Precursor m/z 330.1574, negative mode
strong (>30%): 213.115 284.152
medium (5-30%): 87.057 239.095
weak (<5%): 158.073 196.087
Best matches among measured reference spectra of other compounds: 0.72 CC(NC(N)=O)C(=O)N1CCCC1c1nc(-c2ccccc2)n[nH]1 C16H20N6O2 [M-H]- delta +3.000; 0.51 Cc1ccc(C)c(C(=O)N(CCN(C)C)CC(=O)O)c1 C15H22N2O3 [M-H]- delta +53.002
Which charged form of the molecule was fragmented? [M+HCOO]-
Which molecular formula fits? C15H19N5O
Suggested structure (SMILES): CCNC(=O)NC1CCc2nnc(-c3ccccc3)n2C1
Instrument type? Bruker timsTOF Pro 2
Energy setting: 20 eV
CCS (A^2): 182.6
